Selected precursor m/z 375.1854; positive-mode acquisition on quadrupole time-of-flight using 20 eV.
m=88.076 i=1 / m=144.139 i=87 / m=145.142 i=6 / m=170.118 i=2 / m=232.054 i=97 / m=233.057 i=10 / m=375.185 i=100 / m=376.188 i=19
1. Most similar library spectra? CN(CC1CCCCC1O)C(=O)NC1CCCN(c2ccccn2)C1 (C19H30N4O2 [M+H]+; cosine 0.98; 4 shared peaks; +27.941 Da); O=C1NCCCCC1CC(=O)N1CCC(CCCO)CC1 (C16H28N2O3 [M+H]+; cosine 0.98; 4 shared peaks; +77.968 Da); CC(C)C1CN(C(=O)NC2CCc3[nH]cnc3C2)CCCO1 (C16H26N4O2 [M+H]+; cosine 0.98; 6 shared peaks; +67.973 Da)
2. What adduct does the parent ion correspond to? [M+H]+
3. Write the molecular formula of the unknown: C19H26N4O2S
4. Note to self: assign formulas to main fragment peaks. 232.054 C11H10N3OS+, 144.139 C8H18NO+
5. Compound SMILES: Cc1cc(C)cc(-c2nnc(NC(=O)N3CCCOC(C(C)C)C3)s2)c1
